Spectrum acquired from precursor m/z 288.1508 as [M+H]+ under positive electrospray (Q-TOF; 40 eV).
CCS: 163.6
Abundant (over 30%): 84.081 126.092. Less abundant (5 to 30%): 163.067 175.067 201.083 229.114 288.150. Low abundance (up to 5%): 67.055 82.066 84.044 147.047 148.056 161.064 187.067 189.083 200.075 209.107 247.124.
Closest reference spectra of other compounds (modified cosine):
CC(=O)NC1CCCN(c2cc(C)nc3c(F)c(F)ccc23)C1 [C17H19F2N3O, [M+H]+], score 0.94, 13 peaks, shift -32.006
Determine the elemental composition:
C16H18FN3O
Enter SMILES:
CC(=O)NC1CCCN(c2ccnc3cc(F)ccc23)C1
Any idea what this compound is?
N-[1-(7-fluoroquinolin-4-yl)piperidin-3-yl]acetamide
